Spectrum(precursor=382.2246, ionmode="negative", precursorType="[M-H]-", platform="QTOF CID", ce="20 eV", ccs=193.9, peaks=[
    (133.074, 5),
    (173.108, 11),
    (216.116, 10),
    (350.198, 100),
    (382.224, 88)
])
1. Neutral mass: 383.2321
2. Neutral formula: C21H29N5O2
3. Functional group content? amide; methoxy; pyrazole
4. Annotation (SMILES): COCCn1nccc1C12CCC(C1)C2C(=O)NCc1cnn2c1CCCC2
